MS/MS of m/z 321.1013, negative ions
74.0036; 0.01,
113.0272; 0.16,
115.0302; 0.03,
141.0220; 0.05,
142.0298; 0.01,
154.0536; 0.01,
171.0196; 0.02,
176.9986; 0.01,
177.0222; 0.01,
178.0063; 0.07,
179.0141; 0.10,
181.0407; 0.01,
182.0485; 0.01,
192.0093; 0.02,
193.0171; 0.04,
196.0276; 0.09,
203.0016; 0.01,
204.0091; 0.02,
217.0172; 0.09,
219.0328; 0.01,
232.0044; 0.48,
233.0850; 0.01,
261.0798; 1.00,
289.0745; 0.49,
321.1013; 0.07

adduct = [M-H]-
neutral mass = 322.1084
candidate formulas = C7H21ClFN6O3P (+0.1 ppm), C16H19ClN2O3 (+0.5 ppm), C14H21ClF2N2S (+1.2 ppm), C14H15FN4O4 (+2.6 ppm); 29 CHNOPSFCl formulas within 5 ppm
formula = C16H19ClN2O3
neutral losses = CH4O (methanol) to 289.0745
rdbe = 8
smiles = COC(=O)c1c(NCCC(C)C)c2cccc(Cl)c2[nH]c1=O
name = METHYL 8-CHLORO-4-[(3-METHYLBUTYL)AMINO]-2-OXO-1,2-DIHYDROQUINOLINE-3-CARBOXYLATE
instrument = Orbitrap ID-X, MSn scans merged into one pseudo-MS2
collision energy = merged NCE 20/30/40/60
